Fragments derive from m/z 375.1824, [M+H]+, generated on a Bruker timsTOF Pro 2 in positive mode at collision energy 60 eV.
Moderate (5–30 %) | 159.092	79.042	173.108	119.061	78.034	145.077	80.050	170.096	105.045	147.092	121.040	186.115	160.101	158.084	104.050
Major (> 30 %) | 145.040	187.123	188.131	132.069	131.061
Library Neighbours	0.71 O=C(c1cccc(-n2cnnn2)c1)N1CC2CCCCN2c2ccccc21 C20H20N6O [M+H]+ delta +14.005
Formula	C22H22N4O2
Smiles	Cc1onc(-c2ccncc2)c1C(=O)N1CC2CCCCN2c2ccccc21
